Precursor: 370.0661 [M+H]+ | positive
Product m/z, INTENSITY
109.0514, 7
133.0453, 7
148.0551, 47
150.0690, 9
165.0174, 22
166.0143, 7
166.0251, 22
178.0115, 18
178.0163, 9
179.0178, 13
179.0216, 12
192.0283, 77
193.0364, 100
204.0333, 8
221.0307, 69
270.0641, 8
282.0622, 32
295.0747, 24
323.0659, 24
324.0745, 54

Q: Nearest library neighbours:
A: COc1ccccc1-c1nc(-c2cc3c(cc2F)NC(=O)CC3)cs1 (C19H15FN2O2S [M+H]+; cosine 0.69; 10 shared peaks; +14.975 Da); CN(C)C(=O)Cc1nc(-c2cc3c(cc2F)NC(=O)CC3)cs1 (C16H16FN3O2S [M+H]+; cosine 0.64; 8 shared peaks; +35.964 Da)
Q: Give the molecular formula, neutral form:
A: C18H12FN3O3S
Q: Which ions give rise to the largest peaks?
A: 323.0659 C18H12FN2OS+; 193.0364 C10H8FNS+; 192.0283 C10H7FNS+; 178.0115 C9H5FNS+; 148.0551 C9H7FN+; 133.0453 C9H6F+; 109.0514 C6H7NO+
Q: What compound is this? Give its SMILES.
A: O=C1CCc2cc(-c3csc(-c4ccc([N+](=O)[O-])cc4)n3)c(F)cc2N1
Q: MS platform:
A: Bruker timsTOF Pro 2
Q: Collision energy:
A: 60 eV
Q: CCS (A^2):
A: 188.6
